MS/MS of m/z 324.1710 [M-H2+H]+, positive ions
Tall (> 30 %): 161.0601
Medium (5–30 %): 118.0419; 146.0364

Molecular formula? C19H23N3O2. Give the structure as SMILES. C(c1cnn(C)c1)C1CCN(Cc2cc3cc(OC)ccc3o2)C1. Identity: 4-({1-[(5-methoxy-1-benzofuran-2-yl)methyl]pyrrolidin-3-yl}methyl)-1-methyl-1H-pyrazole. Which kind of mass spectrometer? Bruker timsTOF Pro 2. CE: 40 eV. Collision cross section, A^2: 180.0.
